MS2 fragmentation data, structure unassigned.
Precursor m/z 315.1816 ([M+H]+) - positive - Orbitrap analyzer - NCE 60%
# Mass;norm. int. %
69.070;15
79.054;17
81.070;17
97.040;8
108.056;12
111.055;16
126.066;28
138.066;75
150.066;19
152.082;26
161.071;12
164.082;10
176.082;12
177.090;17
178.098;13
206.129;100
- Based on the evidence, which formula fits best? C17H22N4O2
- Assigned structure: COc1nccnc1N1CCC(COc2ncccc2C)CC1
